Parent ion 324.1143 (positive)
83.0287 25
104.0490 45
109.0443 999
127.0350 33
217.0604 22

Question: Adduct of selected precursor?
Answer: [M+H]+
Question: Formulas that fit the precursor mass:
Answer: C18H14FN3O2 (+0.1 ppm), C11H22N3O4PS (+0.5 ppm), C11H19F5NO2P (-1.0 ppm), C10H18FN5O4S (+2.1 ppm); 27 CHNOPSFCl formulas within 5 ppm
Question: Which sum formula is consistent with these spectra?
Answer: C18H14FN3O2
Question: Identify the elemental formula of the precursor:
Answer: C18H15FN3O2+
Question: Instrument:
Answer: Orbitrap ID-X
Question: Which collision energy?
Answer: NCE 60%
